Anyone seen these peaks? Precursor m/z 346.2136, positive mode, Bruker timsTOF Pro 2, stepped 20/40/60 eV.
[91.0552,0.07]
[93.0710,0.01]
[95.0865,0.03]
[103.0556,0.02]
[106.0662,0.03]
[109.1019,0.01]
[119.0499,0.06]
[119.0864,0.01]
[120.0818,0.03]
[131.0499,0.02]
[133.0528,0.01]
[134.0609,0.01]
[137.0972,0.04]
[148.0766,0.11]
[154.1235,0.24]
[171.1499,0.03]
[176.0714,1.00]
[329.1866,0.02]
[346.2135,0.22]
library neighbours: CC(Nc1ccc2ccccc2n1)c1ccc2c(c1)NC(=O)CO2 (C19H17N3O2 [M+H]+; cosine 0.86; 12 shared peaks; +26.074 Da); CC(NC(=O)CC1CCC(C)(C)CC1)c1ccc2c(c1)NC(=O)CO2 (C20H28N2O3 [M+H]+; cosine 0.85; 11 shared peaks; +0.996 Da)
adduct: [M+H]+
neutral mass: 345.2052
candidate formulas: C19H27N3O3 (+3.1 ppm), C13H28N7O2P (+6.1 ppm), C16H28F5NO (-8.1 ppm); 26 CHNOPSFCl formulas within 10 ppm
formula: C19H27N3O3
diagnostic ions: 91.0552 = benzyl/tropylium
smiles: CC(NC(=O)CC1(CN)CCCCC1)c1ccc2c(c1)NC(=O)CO2
